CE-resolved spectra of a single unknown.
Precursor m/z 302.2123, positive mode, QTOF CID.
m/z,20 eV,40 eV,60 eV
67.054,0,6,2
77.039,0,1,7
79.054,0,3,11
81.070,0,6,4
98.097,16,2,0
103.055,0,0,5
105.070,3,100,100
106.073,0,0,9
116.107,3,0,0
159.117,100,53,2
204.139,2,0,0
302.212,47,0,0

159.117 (C12H15+) rules the low-energy spectrum, and 105.070 (C8H9+) rules the high-energy one.
{"adduct": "[M+H]+", "fragments": "159.117 C12H15+, 105.070 C8H9+, 98.097 C6H12N+, 79.054 C6H7+", "formula": "C19H27NO2", "smiles": "Cc1cccc(C2(C(=O)NC3CCC(CO)C3)CCCC2)c1"}
